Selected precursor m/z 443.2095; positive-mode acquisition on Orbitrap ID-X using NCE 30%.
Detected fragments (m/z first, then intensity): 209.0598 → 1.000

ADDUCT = [M+H]+
NEUTRAL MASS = 442.2005
FORMULA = C26H26N4O3
FRAGMENTS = 209.0598 C14H9O2+
SMILES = O=C(c1ccccc1)c1ccccc1C(=O)N1CCN(C(=O)c2cc3n(n2)CCCC3)CC1
